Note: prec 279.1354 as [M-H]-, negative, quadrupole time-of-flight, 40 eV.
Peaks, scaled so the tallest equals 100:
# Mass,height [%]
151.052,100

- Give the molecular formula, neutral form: C14H20N2O4
- Can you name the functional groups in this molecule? carboxylic acid; amide; methoxy; pyridine
- In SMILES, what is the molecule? COc1ccnc(C(=O)NC(C)(CC(=O)O)C(C)C)c1
